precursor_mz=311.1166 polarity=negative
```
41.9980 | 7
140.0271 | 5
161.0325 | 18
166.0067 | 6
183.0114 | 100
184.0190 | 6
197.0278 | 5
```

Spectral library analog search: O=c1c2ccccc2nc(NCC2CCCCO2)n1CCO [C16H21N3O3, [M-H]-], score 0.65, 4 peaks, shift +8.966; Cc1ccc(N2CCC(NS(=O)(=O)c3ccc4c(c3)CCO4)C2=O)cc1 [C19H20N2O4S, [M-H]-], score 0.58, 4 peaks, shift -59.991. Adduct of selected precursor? [M-H]-. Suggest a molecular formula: C15H21ClN2O3. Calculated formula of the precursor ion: C15H20ClN2O3-. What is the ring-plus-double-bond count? 6. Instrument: Orbitrap ID-X. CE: 60% (normalized).
